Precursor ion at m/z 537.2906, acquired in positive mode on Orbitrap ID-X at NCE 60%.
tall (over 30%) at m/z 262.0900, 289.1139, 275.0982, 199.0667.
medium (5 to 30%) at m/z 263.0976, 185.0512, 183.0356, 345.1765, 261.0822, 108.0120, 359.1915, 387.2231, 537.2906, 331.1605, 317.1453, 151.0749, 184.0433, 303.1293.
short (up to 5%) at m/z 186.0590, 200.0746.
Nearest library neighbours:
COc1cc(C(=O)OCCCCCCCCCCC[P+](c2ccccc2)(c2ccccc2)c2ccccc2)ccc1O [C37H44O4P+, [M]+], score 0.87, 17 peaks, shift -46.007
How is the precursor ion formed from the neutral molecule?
[M]+
What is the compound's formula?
C36H42O2P+
Which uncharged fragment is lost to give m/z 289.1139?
C16H24O2
Structure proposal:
CC1=C(C)C(=O)C(CCCCCCCCCC[P+](c2ccccc2)(c2ccccc2)c2ccccc2)=CC1=O
Library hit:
SKQ-1 ion
